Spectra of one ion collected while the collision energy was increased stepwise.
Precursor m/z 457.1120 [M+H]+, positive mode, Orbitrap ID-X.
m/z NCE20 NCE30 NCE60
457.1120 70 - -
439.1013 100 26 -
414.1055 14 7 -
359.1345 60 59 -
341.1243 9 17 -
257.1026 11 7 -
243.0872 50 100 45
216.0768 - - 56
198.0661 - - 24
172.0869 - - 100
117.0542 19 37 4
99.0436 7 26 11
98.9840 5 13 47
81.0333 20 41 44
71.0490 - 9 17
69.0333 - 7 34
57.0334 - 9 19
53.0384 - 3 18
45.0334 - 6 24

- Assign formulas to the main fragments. 439.1013 C17H20N4O8P+; 359.1345 C17H19N4O5+; 341.1243 C17H17N4O4+; 243.0872 C12H11N4O2+; 117.0542 C5H9O3+; 99.0436 C5H7O2+; 98.9840 H4O4P+; 81.0333 C5H5O+
- Molecular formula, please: C17H21N4O9P
- Report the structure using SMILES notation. Cc1cc2nc3c(=O)[nH]c(=O)nc-3n(CC(O)C(O)C(O)COP(=O)(O)O)c2cc1C
- What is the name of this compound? flavin mononucleotide
